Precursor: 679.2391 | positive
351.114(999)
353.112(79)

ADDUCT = [2M+Na]+
FORMULA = C18H20N2O2S
INSTRUMENT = Bruker timsTOF Pro 2
COLLISION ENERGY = 20/40/60 eV combined
CCS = 257.8
